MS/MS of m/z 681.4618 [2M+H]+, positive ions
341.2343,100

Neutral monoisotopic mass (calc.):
340.2263
From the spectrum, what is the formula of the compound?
C20H28N4O
Q: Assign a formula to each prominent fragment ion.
341.2343 C20H29N4O+
Instrument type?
Bruker timsTOF Pro 2
Collision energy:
20 eV
CCS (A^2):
254.6
